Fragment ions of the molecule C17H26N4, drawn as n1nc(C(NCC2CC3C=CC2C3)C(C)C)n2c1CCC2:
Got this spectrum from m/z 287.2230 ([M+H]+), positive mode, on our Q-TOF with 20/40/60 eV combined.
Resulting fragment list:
77.039 5 C6H5+
79.055 17 C6H7+
82.041 4 C3H4N3+
91.055 3 C7H7+
107.086 3 C8H11+
110.072 56 C5H8N3+
112.113 46 C7H14N+
178.160 100 C12H20N+
CCS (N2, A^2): 175.3
